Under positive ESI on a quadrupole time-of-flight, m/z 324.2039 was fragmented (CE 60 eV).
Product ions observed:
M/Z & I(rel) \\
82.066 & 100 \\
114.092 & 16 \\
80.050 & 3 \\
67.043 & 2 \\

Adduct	[M+H]+
Neutral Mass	323.1957
Formula	C15H25N5O3
Groups	amide, methoxy, tertiary amine, piperazine, pyrrolidine
Smiles	COC1CC(C(=O)N2CCN(Cc3noc(C)n3)CC2)N(C)C1
